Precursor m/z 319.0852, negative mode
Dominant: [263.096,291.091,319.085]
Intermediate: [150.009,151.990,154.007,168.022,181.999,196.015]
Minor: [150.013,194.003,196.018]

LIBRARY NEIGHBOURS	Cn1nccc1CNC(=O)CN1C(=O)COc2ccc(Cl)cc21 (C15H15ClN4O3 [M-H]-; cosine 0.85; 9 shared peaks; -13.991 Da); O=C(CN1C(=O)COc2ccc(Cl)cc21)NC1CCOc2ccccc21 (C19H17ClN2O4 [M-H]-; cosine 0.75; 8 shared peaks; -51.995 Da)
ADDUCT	[M-H]-
NEUTRAL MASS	320.0928
CANDIDATE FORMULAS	C16H17ClN2O3 (-0.9 ppm), C13H18ClFN2O4 (-4.5 ppm), C11H23ClFO5P (-9.7 ppm); 73 CHNOPSFCl formulas within 10 ppm
FORMULA	C16H17ClN2O3
RDBE	9
SMILES	O=C(CN1C(=O)COc2ccc(Cl)cc21)NC1CC2CC2C1
INSTRUMENT	Bruker timsTOF Pro 2
COLLISION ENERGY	20/40/60 eV combined
CCS	170.9
